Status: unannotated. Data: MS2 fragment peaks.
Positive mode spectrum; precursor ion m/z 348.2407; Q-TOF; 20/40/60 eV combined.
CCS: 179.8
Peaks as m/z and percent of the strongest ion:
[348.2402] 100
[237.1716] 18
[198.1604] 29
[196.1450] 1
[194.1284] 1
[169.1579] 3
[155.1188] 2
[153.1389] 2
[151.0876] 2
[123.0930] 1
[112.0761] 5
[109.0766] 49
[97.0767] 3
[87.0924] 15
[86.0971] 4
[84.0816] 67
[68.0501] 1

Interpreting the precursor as [M+H]+ gives M = 348.2407 - 1.0073, i.e. 347.2334 Da.
Of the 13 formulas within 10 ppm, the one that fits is C18H29N5O2 (+3.7 ppm, RDBE 7).
Main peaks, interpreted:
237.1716 C12H21N4O+, loss of C6H9NO
198.1604 C10H20N3O+, loss of C8H10N2O
109.0766 C6H9N2+, loss of C12H21N3O2
87.0924 C4H11N2+, loss of C14H19N3O2
84.0816 C5H10N+, loss of C13H20N4O2
Identified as Cc1n[nH]c(C)c1CCC(=O)N1CCN(C2CCCCNC2=O)CC1 (molecular formula C18H29N5O2).
